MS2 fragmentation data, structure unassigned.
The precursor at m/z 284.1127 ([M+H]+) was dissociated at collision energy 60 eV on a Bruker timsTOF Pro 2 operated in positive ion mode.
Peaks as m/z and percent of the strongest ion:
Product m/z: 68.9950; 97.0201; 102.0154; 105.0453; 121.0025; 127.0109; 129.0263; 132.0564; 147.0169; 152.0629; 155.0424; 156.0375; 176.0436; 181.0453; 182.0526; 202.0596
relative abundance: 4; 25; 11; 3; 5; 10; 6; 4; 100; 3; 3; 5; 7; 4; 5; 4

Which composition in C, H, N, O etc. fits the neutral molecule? C12H12F3N5
Compound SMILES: Cc1cnn(C2CN(c3nccc(C(F)(F)F)n3)C2)c1
Assigned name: 2-[3-(4-methyl-1H-pyrazol-1-yl)azetidin-1-yl]-4-(trifluoromethyl)pyrimidine
